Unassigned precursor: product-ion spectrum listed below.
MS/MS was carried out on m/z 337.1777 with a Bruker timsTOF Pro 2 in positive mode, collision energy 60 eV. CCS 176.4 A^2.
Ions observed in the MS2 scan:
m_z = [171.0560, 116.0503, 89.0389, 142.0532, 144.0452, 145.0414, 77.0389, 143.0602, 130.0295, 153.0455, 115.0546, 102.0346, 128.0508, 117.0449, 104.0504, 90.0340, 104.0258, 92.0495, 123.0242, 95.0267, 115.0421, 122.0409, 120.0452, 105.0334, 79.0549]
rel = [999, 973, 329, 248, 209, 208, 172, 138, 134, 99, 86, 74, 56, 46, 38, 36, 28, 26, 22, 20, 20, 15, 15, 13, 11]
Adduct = [M+H]+
Neutral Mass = 336.1699
Diagnostic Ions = 77.0389 = phenyl
Formula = C18H20N6O
Groups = amide, benzene ring, piperidine, pyrazole
Smiles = O=C(c1ccnn1-c1ccccc1)N1CCCC(Cn2cncn2)C1
